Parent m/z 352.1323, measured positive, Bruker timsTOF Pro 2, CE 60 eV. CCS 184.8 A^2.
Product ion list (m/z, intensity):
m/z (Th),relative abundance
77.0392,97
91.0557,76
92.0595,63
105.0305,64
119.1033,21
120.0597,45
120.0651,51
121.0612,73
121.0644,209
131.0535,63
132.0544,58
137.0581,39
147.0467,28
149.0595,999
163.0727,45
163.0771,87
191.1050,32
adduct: [M+Na]+
neutral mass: 329.1427
precursor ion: C19H20FNNaO3+
fragments: 149.0595 C9H9O2+, 132.0544 C7H9NaO+, 121.0644 C8H9O+, 105.0305 C5H6NaO+
formula: C19H20FNO3
rdbe: 10
groups: amide; benzene ring; aryl fluoride
smiles: CC(C)C(NC(=O)c1ccccc1F)c1ccc2c(c1)OCCO2
